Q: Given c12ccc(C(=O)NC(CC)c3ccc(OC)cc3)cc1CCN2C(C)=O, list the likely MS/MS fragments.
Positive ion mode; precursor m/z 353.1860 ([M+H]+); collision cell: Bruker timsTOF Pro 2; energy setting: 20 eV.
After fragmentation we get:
121.0656 | 81 <C8H9O+>
149.0971 | 999 <C10H13O+>
188.0715 | 51 <C11H10NO2+>
205.0980 | 98 <C11H13N2O2+>
Collision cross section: 192.8
